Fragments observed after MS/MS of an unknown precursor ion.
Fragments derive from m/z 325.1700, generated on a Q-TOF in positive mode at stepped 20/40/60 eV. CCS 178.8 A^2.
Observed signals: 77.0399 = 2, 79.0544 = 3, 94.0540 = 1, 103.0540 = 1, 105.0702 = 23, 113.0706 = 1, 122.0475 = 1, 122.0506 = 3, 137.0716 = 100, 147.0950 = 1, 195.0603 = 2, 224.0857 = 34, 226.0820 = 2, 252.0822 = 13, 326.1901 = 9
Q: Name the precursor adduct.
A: [M+H]+
Q: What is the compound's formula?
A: C15H24N4O2S
Q: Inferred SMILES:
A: CC(C)c1cc(C(=O)N2CSCC2C(=O)NC(C)(C)C)n[nH]1
